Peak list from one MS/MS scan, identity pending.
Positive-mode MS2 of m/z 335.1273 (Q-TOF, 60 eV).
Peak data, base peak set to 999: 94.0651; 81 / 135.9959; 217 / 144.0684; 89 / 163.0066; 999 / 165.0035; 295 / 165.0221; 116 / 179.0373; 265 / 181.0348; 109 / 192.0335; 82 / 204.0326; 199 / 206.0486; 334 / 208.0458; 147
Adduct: [M+H]+
Neutral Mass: 334.1197
Fragments: 206.0486 C10H9ClN3+, 204.0326 C10H7ClN3+, 163.0066 C8H4ClN2+
Formula: C16H19ClN4O2
Groups: alcohol, tertiary amine, benzene ring, piperazine, morpholine, aryl chloride
Smiles: OCC12COCCN1CCN(c1cnc3cc(Cl)ccc3n1)C2
Name: [8-(6-chloroquinoxalin-2-yl)-octahydropyrazino[2,1-c][1,4]oxazin-9a-yl]methanol
